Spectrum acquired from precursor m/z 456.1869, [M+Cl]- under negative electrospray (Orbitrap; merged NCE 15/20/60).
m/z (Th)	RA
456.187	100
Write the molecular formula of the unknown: C22H29F2N3O3
